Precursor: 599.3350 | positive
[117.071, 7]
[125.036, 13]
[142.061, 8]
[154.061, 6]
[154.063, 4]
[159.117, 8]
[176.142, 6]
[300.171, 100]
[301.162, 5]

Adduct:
[2M+H]+
What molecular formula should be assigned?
C17H21N3O2
What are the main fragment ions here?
300.171 C17H22N3O2+, 176.142 C12H18N+, 159.117 C12H15+, 154.061 C6H8N3O2+, 142.061 C5H8N3O2+, 125.036 C5H5N2O2+, 117.071 C9H9+
Structural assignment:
Cc1[nH]c(=O)[nH]c1C(=O)N1CC(C)(C)CC1c1ccccc1
Instrument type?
Bruker timsTOF Pro 2
Energy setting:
stepped 20/40/60 eV
CCS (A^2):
247.8
